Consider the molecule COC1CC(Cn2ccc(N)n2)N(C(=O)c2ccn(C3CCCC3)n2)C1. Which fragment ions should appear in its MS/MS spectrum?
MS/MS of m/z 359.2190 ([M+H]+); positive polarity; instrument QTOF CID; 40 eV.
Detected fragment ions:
{"mz": 82.0662, "i": 0.04}
{"mz": 95.0246, "i": 0.23}
{"mz": 114.0921, "i": 0.07}
{"mz": 163.0873, "i": 0.23}
{"mz": 208.1088, "i": 0.31}
{"mz": 276.1715, "i": 1.00}
